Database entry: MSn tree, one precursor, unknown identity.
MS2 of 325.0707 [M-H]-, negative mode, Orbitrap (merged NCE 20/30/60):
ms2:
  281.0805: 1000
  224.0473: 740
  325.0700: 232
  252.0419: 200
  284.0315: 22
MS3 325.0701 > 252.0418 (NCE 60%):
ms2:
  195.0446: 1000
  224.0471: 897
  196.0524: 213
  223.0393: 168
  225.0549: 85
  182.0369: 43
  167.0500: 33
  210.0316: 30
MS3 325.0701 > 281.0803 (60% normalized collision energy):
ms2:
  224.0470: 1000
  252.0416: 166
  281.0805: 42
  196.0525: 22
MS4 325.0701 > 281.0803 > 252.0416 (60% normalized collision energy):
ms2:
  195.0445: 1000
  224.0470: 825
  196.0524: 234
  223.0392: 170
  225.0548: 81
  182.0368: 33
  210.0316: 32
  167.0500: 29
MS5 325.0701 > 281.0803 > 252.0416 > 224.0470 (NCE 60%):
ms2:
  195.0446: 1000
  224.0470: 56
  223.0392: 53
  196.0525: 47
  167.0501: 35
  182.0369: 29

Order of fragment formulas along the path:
C18H13O6- -(C3H5O2)-> C15H8O4-
C18H13O6- -(CO2)-> C17H13O4- -(C2H5)-> C15H8O4- -(CO)-> C14H8O3-
Q: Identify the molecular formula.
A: C18H14O6
Q: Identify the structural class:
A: Anthracenecarboxylic acids and derivatives
Q: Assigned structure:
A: c1(O)cccc2c1C(=O)c1c(cc(C(=O)O)c(CCC)c1O)C2=O
